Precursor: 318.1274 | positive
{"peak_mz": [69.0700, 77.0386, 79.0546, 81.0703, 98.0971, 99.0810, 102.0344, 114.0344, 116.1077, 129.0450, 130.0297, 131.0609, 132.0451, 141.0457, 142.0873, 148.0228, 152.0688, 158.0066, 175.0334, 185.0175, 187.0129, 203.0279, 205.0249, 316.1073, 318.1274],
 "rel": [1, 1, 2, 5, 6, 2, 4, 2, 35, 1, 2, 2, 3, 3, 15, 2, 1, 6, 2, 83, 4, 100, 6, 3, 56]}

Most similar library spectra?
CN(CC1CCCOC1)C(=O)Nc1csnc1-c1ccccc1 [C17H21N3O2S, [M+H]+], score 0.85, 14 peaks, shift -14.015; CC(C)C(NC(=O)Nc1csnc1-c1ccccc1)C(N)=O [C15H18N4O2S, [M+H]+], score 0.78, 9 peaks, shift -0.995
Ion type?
[M+H]+
Formulas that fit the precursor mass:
C16H19N3O2S (+1.0 ppm), C13H17F2N3O4 (+4.4 ppm), C9H24N3O5PS (+8.5 ppm); 48 CHNOPSFCl formulas within 10 ppm
Formula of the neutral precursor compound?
C16H19N3O2S
Note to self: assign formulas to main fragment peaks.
203.0279 C10H7N2OS+; 185.0175 C10H5N2S+; 116.1077 C6H14NO+
What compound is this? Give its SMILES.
O=C(Nc1csnc1-c1ccccc1)N1CCC(CO)CC1
Which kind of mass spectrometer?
Bruker timsTOF Pro 2
Collision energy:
20/40/60 eV combined
CCS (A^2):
178.2
